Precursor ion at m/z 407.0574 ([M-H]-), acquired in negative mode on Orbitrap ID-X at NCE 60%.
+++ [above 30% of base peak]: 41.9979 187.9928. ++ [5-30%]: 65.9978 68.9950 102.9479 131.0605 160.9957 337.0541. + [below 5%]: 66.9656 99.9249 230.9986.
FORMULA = C15H10F6N4O3
SMILES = Cc1ccc(-n2c3c(c(=O)[nH]c2=O)C(C(F)(F)F)(C(F)(F)F)NC(=O)N3)cc1
